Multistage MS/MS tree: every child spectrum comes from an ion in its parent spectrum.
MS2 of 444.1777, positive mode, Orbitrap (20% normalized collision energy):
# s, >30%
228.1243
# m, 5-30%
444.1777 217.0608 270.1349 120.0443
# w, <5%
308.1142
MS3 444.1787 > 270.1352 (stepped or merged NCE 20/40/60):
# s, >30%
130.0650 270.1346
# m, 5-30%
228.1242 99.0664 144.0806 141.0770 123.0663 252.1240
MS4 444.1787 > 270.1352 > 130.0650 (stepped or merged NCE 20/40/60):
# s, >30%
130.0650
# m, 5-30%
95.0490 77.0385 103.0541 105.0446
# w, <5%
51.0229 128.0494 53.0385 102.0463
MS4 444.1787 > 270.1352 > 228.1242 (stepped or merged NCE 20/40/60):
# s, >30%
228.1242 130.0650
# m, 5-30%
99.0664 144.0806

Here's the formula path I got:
C23H22N7O3+ -(C9H6N2O2)-> C14H16N5O+ -(C5H8N4O)-> C9H8N+
C23H22N7O3+ -(C9H6N2O2)-> C14H16N5O+ -(C2H2O)-> C12H14N5+
{"adduct": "[M+H]+", "formula": "C23H21N7O3", "smiles": "C(C(=O)Nc1n[nH]c(CCc2c[nH]c3ccccc23)n1)C1NC(=O)c2ccccc2NC1=O"}
